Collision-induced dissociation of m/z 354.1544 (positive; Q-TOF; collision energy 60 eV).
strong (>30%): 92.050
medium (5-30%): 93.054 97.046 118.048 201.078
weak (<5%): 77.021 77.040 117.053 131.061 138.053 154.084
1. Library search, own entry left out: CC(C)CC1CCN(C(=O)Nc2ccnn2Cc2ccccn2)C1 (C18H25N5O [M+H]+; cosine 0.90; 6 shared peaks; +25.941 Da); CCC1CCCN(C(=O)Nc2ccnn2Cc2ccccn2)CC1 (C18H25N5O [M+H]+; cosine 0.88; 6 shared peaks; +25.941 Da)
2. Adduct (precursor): [M+H]+
3. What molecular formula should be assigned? C16H18F3N5O
4. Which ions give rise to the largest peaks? 201.078 C10H9N4O+, 118.048 C5H6F2N+, 117.053 C6H7F2+
5. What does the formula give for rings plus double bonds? 9
6. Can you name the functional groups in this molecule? urea, pyridine, piperidine, pyrazole, trifluoromethyl
7. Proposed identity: N-{1-[(pyridin-2-yl)methyl]-1H-pyrazol-5-yl}-4-(trifluoromethyl)piperidine-1-carboxamide
8. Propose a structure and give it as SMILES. O=C(Nc1ccnn1Cc1ccccn1)N1CCC(C(F)(F)F)CC1
